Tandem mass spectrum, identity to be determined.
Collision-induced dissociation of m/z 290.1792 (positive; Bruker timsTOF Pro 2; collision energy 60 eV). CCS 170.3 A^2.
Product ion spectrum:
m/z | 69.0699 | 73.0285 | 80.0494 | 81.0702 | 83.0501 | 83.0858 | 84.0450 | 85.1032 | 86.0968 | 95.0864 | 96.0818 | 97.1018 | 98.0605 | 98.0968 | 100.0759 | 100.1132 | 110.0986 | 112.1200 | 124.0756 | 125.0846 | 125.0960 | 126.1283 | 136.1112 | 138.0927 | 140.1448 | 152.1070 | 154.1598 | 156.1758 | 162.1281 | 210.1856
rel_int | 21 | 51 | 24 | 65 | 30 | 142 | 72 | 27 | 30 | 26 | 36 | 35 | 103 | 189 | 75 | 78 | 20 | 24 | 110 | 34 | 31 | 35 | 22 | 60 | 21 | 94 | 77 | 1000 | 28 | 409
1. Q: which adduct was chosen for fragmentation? [M+H]+
2. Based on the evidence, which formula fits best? C14H27NO3S
3. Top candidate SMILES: CC(C)(C)C1CCCN(C(=O)CCS(C)(=O)=O)CC1
